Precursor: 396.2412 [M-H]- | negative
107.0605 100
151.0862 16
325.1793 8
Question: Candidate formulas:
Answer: C19H32FN5O3 (-1.1 ppm), C22H31N5O2 (+1.8 ppm), C18H36FNO7 (+2.3 ppm), C27H31N3 (-8.4 ppm); 35 CHNOPSFCl formulas within 10 ppm
Question: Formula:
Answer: C22H31N5O2
Question: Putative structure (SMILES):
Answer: CCn1nc2c(c1C(=O)NCc1ccc(C)nc1N1CCCC1)CC(C)OC2C
Question: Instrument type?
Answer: Bruker timsTOF Pro 2
Question: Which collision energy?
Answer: 60 eV
Question: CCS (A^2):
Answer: 206.4
